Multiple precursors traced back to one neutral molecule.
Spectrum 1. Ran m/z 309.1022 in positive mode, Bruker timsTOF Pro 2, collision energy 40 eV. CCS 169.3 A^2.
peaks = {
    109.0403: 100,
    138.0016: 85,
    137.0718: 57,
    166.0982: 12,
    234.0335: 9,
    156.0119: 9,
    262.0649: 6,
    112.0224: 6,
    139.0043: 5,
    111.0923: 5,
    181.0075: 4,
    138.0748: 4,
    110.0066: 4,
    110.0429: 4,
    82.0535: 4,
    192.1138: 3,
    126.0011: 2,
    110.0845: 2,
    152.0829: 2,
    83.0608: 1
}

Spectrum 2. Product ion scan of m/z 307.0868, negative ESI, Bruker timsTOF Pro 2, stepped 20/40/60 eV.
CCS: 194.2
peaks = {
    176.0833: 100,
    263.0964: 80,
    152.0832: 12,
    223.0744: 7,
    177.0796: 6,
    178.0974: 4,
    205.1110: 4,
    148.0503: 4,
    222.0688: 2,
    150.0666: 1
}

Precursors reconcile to 308.0949 from 309.1022 as [M+H]+; 308.0941 from 307.0868 as [M-H]-.
Assigned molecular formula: C13H16N4O3S
Write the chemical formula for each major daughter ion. from the [M+H]+ precursor, 166.0982 C8H12N3O+, 156.0119 C6H6NO2S+, 138.0016 C6H4NOS+, 137.0718 C7H9N2O+, 109.0403 C5H5N2O+
Assigned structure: CCn1nc(C)cc1C(=O)NCCc1nc(C(=O)O)cs1
